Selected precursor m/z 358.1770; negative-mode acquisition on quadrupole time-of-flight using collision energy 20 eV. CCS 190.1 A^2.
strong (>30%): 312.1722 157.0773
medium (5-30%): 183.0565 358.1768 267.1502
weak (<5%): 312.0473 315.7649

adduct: [M+HCOO]-
formula: C18H23N3O2
smiles: c1cc(CNC(=O)NC(CC)C2CCCO2)cc2cccnc12
